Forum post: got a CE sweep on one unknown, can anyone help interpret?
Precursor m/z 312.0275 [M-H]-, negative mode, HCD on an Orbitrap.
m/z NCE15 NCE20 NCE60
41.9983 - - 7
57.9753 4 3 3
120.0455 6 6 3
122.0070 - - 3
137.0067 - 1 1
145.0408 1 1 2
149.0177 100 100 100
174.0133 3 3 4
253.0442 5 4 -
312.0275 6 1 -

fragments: 149.0177 C7H5N2S-
formula: C15H11N3OS2
smiles: O=C(NC(=S)Nc1nc2ccccc2s1)c1ccccc1
